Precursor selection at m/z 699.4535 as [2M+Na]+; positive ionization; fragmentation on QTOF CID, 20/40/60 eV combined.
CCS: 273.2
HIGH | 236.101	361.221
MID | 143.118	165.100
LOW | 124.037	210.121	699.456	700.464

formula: C17H30N4O3
precursor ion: C34H60N8NaO6+
smiles: CC(C)NC(=O)CN(C)CC(=O)NC(=O)NCCC1=CCCCC1
